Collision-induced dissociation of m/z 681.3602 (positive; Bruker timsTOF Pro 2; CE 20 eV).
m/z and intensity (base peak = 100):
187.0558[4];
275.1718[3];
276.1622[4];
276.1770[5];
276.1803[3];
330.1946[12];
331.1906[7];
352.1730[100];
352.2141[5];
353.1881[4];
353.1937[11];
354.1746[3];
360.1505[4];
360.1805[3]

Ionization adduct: [2M+Na]+
Molecular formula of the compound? C17H23N5O2
Canonical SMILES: Cc1nncn1CCNC(=O)c1ccnc(OC2CCCCC2)c1
